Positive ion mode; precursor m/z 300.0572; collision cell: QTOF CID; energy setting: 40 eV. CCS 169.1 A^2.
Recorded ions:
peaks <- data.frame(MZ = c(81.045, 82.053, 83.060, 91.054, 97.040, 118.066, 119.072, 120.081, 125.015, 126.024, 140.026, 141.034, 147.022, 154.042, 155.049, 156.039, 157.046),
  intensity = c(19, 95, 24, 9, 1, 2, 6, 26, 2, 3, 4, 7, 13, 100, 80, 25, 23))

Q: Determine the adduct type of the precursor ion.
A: [M+H]+
Q: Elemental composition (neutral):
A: C12H14ClN3O2S
Q: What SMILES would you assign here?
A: Cc1ccc(N(C)S(=O)(=O)c2cn[nH]c2C)cc1Cl
Q: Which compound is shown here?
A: N-(3-chloro-4-methylphenyl)-N,5-dimethyl-1H-pyrazole-4-sulfonamide
